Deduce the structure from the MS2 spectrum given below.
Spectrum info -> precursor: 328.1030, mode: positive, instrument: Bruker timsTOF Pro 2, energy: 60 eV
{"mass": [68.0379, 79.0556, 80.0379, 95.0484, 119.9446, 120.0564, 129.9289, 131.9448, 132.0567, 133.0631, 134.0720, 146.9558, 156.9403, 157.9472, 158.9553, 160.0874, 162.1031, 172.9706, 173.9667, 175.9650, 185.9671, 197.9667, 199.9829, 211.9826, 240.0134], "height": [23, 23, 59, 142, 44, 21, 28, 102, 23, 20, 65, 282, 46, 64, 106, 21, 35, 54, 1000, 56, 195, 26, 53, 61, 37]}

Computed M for [M+H]+: 328.1030 - 1.0073 = 327.0957
Elemental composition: C14H22BrN3O, +3.4 ppm, RDBE 5.
Assign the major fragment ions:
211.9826 C7H7BrN3+, loss of C7H16O
185.9671 C5H5BrN3+, loss of C9H18O
173.9667 C4H5BrN3+, loss of C10H18O
158.9553 C4H4BrN2+, loss of C10H19NO
157.9472 C4H3BrN2+, loss of C10H20NO
134.0720 C7H8N3+, loss of C7H15BrO
95.0484 C6H7O+, loss of C8H16BrN3
Fragment-to-structure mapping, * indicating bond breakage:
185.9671 *CN(*)c1ncncc1Br
173.9667 *N(*)c1ncncc1Br
158.9553 *c1ncncc1Br
157.9472 *c1ncncc1Br
We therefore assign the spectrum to CC(C)(C)C1CCC(CO)N(c2ncncc2Br)C1, a compound of formula C14H22BrN3O.
